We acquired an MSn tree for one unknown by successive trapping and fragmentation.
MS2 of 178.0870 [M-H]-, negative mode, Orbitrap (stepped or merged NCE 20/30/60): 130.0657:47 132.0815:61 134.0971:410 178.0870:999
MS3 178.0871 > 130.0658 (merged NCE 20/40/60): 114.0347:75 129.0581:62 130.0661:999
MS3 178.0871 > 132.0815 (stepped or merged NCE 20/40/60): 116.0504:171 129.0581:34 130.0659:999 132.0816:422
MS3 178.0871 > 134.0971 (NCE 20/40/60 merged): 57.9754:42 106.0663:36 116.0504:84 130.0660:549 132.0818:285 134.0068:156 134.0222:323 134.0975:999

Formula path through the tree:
C10H12NO2- -(CH4O2)-> C9H8N-
C10H12NO2- -(CH2O2)-> C9H10N-
C10H12NO2- -(CO2)-> C9H12N-
Formula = C10H13NO2
Smiles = Cc1cccc(C)c1NCC(=O)O
